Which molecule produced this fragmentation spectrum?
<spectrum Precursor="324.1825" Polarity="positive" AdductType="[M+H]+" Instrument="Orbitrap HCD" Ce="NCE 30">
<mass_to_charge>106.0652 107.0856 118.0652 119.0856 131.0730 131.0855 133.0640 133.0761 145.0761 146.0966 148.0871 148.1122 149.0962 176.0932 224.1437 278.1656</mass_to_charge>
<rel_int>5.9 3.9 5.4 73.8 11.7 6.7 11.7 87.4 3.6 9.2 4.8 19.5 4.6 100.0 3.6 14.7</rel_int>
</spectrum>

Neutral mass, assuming [M+H]+: 324.1825 - 1.0073 = 323.1752 Da.
Even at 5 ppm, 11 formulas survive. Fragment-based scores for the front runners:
C15H22FN5O2 -1.6 ppm, 93%
C18H21N5O +1.9 ppm, 97%
C16H26N3O2P -3.2 ppm, 65%
C17H26ClN3O -3.8 ppm, 65%
Best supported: C18H21N5O, mass error +1.9 ppm, RDBE 11.
Fragment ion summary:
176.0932 C8H10N5+, loss of C10H12O
149.0962 C10H13O+, loss of C8H9N5
148.1122 C10H14N+, loss of C8H8N4O
146.0966 C10H12N+, loss of C8H10N4O
131.0855 C10H11+, loss of C8H11N5O
131.0730 C9H9N+, loss of C9H13N4O
119.0856 C9H11+, loss of C9H11N5O
118.0652 C8H8N+, loss of C10H14N4O
107.0856 C8H11+, loss of C10H11N5O
Here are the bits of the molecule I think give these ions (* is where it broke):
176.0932 *Nc1nnnn1-c1ccc(C)cc1
149.0962 *CC(O)c1cc(C)cc(C)c1
148.1122 *NCC(*)c1cc(C)cc(C)c1
146.0966 *NCC(*)c1cc(C)cc(C)c1
Formula C18H21N5O - structure Cc1ccc(-n2nnnc2NCC(O)c2cc(C)cc(C)c2)cc1.
